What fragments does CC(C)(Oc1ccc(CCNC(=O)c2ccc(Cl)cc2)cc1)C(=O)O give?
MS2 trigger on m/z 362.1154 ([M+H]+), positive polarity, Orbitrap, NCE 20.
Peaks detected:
strong, > 30 %: 138.994 [C7H4ClO+] 276.079 [C15H15ClNO2+] 316.110 [C18H19ClNO2+]
medium, 5–30 %: 121.065 [C8H9O+] 161.096 [C11H13O+] 207.102 [C12H15O3+] 362.115 [C19H21ClNO4+]
weak, ≤ 5 %: 69.033 [C4H5O+] 87.044 [C4H7O2+] 178.123 [C11H16NO+] 189.091 [C12H13O2+] 344.104 [C19H19ClNO3+]
